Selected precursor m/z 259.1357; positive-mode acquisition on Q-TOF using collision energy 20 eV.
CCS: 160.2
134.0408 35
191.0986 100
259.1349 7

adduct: [M+H]+
formula: C14H15FN4
smiles: CC(Cn1cccn1)NCc1cc(C#N)ccc1F
